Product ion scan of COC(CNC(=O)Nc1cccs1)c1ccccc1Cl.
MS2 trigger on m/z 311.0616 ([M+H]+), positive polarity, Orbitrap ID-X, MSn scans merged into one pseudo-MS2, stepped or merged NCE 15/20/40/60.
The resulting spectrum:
65.0385 [9], 67.0415 [10], 91.0541 [37] = C7H7+, 92.0619 [2] = C7H8+, 100.0214 [21] = C4H6NS+, 102.0463 [3] = C8H6+, 104.0493 [7], 110.9753 [4], 117.0572 [6] = C8H7N+, 118.0650 [45] = C8H8N+, 119.0728 [58] = C8H9N+, 134.9786 [3], 154.0416 [100] = C8H9ClN+, 279.0351 [49] = C13H12ClN2OS+, 311.0611 [3] = C14H16ClN2O2S+
